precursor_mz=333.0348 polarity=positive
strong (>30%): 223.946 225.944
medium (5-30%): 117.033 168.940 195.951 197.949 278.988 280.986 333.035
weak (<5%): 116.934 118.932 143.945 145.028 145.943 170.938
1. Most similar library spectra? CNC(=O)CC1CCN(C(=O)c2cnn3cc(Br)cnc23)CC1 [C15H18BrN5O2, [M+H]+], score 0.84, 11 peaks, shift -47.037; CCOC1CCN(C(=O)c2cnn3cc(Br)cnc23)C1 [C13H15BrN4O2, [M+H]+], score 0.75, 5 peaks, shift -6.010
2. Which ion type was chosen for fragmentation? [M+H]+
3. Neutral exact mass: 332.0273
4. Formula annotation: C14H13BrN4O
5. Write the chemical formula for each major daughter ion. 278.988 C10H8BrN4O+, 223.946 C7H3BrN3O+, 195.951 C6H3BrN3+, 145.028 C7H3N3O+, 117.033 C8H5O+
6. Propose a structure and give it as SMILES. C1CC1CN(CC#C)C(=O)c1cnn2cc(Br)cnc12
7. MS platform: Bruker timsTOF Pro 2
8. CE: 20/40/60 eV combined
9. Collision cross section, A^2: 164.4
